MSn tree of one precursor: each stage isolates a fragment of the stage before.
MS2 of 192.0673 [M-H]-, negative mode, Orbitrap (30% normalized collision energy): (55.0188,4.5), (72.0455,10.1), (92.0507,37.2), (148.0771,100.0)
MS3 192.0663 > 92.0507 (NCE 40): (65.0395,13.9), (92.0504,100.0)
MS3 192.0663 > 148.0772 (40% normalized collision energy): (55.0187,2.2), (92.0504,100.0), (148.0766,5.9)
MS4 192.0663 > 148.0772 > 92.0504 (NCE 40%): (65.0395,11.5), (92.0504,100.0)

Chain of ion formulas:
C10H10NO3- -(C4H4O3)-> C6H6N-
C10H10NO3- -(CO2)-> C9H10NO- -(C3H4O)-> C6H6N-
Question: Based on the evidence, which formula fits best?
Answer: C10H11NO3
Question: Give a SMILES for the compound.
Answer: CCC(=O)Nc1cccc(C(=O)O)c1
